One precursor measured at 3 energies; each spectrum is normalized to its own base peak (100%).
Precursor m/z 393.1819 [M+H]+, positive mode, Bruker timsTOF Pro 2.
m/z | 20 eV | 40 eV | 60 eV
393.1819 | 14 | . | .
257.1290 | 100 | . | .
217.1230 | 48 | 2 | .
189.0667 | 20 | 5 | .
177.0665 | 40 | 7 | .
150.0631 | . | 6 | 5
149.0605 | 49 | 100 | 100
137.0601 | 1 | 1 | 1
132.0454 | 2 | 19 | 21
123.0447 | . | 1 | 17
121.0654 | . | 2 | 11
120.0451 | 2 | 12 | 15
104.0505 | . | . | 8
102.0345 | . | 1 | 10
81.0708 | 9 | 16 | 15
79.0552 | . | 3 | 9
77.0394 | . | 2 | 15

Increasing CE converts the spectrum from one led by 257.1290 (C15H17N2O2+) to one led by 149.0605 (C9H9O2+).
Exercise: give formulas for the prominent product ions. 257.1290 C15H17N2O2+; 217.1230 C14H17O2+; 189.0667 C10H9N2O2+; 177.0665 C9H9N2O2+; 149.0605 C9H9O2+; 132.0454 C8H6NO+; 123.0447 C7H7O2+; 121.0654 C8H9O+
Formula: C23H24N2O4
What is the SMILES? N#Cc1ccccc1OCC(=O)NCC1(c2ccc3c(c2)OCCO3)CCCC1
Name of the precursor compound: 2-(2-cyanophenoxy)-N-{[1-(2,3-dihydro-1,4-benzodioxin-6-yl)cyclopentyl]methyl}acetamide
